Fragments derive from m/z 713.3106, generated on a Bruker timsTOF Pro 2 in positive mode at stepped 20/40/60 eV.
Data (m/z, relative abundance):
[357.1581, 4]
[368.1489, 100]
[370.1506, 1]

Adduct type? [2M+Na]+. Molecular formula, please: C17H20FN5O2. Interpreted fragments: 368.1489 C17H20FN5NaO2+.
